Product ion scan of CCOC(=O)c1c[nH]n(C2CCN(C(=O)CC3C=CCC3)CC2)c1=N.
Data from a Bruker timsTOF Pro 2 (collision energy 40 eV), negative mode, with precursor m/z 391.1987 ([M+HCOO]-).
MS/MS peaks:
**big peaks (30-100%)** 108.020, 154.062
**mid-size peaks (5-30%)** 124.077, 220.109, 237.135
**small peaks (0-5%)** 345.192
